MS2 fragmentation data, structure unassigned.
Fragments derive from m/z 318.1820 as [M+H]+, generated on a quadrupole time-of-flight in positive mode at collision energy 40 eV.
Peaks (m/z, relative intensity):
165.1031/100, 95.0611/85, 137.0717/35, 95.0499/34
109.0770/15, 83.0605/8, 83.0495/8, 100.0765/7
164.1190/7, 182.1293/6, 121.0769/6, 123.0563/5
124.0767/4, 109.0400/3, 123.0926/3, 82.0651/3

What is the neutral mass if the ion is [M+H]+? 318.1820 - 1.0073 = 317.1747 Da.
Tolerance 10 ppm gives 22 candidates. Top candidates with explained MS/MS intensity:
C10H23N9OS +0.3 ppm, 100%
C14H24FN3O4 -1.1 ppm, 100%
C17H23N3O3 +2.5 ppm, 100%
C12H24ClN7O +5.2 ppm, 100%
C11H24N7O2P +5.7 ppm, 100%
Fragment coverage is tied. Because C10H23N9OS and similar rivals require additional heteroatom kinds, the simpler C17H23N3O3 is chosen (+2.5 ppm; RDBE 8).
Subformula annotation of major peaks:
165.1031 C9H13N2O+, loss of C8H11NO2
137.0717 C7H9N2O+, loss of C10H15NO2
109.0770 C6H9N2+, loss of C11H15NO3
95.0611 C5H7N2+, loss of C12H17NO3
95.0499 C6H7O+, loss of C11H17N3O2
83.0605 C4H7N2+, loss of C13H17NO3
83.0495 C5H7O+, loss of C12H17N3O2
Matched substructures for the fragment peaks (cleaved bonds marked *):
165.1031 *C1CCCOC1c1cnn(C)c1
137.0717 *CCOC(*)c1cnn(C)c1
95.0611 *C(*)c1cnn(C)c1
95.0499 *Cc1ccc(C)o1
Our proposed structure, C1(c2cnn(C)c2)OCCCC1NC(=O)CCc1ccc(C)o1, matches the formula C17H23N3O3.
